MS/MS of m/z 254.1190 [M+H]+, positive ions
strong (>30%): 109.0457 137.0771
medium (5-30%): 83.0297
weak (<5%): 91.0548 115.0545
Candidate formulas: C13H16FNO3 (+1.2 ppm), C11H18F3NS (+2.0 ppm), C8H20ClN5S (-4.2 ppm), C7H17FN5O2P (+5.3 ppm), C13H19NO2S (-7.6 ppm); 15 CHNOPSFCl formulas within 10 ppm. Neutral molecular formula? C13H16FNO3. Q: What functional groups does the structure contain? carboxylic acid, amide, benzene ring, aryl fluoride. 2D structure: CC(NC(=O)C(C)(C)c1ccccc1F)C(=O)O. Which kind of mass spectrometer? Bruker timsTOF Pro 2. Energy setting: stepped 20/40/60 eV. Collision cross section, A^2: 152.6.
